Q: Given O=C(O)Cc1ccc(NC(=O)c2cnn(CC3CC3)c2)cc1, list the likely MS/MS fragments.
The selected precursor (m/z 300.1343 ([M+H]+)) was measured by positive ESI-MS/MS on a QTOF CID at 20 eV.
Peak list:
95.0240 -> I=7, 123.0920 -> I=4, 149.0714 -> I=41, 160.1124 -> I=3, 200.0819 -> I=6, 206.1182 -> I=3, 246.0880 -> I=46, 254.1284 -> I=6, 300.1344 -> I=100
CCS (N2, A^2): 168.7
